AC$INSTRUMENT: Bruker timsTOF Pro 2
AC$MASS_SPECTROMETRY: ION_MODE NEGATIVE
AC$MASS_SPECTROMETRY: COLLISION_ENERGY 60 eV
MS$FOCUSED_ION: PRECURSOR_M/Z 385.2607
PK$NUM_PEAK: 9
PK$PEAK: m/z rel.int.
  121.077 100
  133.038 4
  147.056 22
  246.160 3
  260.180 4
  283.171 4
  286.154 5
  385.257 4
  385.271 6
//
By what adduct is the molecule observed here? [M-H]-. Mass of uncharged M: 386.2682. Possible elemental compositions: C22H34N4O2 (-0.5 ppm), C14H36ClFN8O (-1.3 ppm), C12H35FN10OS (-5.3 ppm), C22H39FO2S (+6.5 ppm), C17H32F2N8 (-9.9 ppm); 27 CHNOPSFCl formulas within 10 ppm. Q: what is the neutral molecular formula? C22H34N4O2. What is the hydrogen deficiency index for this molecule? 8. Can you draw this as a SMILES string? C1CC(CC(=O)Nc2ccc(C)c(NC(=O)CN3CCCCC3)c2)CCN1C.
